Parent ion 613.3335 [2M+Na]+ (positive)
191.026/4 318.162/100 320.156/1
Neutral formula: C15H25N3OS. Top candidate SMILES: CCc1nc(CNC(=O)N(CC2CCC2)C(C)C)cs1. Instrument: Bruker timsTOF Pro 2. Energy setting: 40 eV. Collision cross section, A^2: 245.5.
